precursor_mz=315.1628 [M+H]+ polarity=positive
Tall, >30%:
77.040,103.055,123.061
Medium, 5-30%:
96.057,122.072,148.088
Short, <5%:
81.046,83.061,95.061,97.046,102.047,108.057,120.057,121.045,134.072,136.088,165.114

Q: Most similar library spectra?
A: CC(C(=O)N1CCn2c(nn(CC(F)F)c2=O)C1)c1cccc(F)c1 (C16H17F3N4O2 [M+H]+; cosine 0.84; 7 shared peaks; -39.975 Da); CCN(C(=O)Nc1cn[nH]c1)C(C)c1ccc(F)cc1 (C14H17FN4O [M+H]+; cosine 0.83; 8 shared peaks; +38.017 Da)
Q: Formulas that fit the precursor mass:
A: C17H19FN4O (+3.9 ppm), C18H28Cl2 (-4.1 ppm), C14H25F3O2S (+8.9 ppm); 34 CHNOPSFCl formulas within 10 ppm
Q: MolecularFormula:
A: C17H19FN4O
Q: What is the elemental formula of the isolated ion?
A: C17H20FN4O+
Q: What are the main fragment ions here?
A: 123.061 C8H8F+, 97.046 C6H6F+, 83.061 C4H7N2+
Q: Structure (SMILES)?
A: CC(C(=O)N1CCN(c2cccnn2)CC1)c1ccccc1F
Q: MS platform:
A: Bruker timsTOF Pro 2
Q: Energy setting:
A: 60 eV
Q: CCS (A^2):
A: 169.3
